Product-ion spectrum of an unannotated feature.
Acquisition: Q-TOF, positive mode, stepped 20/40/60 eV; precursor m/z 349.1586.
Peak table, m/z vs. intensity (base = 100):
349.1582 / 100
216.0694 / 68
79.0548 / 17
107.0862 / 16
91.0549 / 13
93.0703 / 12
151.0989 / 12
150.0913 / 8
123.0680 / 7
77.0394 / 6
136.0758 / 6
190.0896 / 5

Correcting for [M+H]+, the parent compound comes out at 349.1586 - 1.0073 = 348.1513 Da.
Of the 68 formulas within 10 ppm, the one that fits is C18H24N2O3S (+1.6 ppm, RDBE 8).
Formulas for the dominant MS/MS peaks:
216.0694 C9H14NO3S+, loss of C9H11N
151.0989 C9H13NO+, loss of C9H12NO2S
150.0913 C9H12NO+, loss of C9H13NO2S
123.0680 C7H9NO+, loss of C11H16NO2S
107.0862 C8H11+, loss of C10H14N2O3S
93.0703 C7H9+, loss of C11H16N2O3S
91.0549 C7H7+, loss of C11H18N2O3S
79.0548 C6H7+, loss of C12H18N2O3S
77.0394 C6H5+, loss of C12H20N2O3S; phenyl
Fragment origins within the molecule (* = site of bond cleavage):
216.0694 *C(=O)N1CCCC2(CCS(=O)(=O)C2)C1
79.0548 *c1ccccc1
77.0394 *c1ccccc1
Conclusion: 2,2-dioxo-N-(2-phenylprop-2-en-1-yl)-2lambda6-thia-7-azaspiro[4.5]decane-7-carboxamide, C18H24N2O3S, C=C(CNC(=O)N1CCCC2(CCS(=O)(=O)C2)C1)c1ccccc1.
